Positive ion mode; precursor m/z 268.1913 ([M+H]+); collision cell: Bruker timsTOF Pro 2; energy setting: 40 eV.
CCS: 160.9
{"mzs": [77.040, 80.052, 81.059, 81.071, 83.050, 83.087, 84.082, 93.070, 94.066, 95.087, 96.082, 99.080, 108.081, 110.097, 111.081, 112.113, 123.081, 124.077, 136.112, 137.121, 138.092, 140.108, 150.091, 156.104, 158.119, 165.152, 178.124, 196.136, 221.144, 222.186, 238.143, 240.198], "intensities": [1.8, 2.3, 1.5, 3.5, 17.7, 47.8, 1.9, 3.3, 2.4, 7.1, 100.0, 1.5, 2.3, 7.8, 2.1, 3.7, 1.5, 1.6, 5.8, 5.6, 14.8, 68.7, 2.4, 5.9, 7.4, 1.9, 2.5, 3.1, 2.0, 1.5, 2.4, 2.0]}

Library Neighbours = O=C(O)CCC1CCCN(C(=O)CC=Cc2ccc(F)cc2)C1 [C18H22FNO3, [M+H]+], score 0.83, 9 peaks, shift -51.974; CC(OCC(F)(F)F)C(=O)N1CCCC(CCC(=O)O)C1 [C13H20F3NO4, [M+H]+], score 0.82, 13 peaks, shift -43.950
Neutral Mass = 267.1834
Candidate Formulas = C15H25NO3 (+2.2 ppm), C13H27F2NS (+3.0 ppm), C10H26ClN5O (+5.4 ppm), C13H22FN5 (-7.1 ppm); 8 CHNOPSFCl formulas within 10 ppm
Formula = C15H25NO3
Fragments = 158.119 C8H16NO2+; 140.108 C8H14NO+; 138.092 C8H12NO+; 110.097 C7H12N+; 96.082 C6H10N+; 95.087 C7H11+; 83.087 C6H11+; 83.050 C5H7O+
Rdbe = 4
Smiles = O=C(N1CCCC(CCC(=O)O)C1)C1(CC)CCC1
